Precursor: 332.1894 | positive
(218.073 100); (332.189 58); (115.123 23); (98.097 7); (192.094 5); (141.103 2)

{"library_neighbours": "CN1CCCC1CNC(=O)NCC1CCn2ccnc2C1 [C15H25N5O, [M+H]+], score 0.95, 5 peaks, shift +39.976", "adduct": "[M+H]+", "neutral_mass": "331.1808", "formula": "C17H22FN5O", "precursor_ion": "C17H23FN5O+", "fragments": "218.073 C11H9FN3O+, 192.094 C10H11FN3+, 115.123 C6H15N2+, 98.097 C6H12N+", "smiles": "Cc1cc(NC(=O)NC2CCN(C)CC2)nn1-c1cccc(F)c1", "instrument": "Bruker timsTOF Pro 2", "collision_energy": "20 eV"}
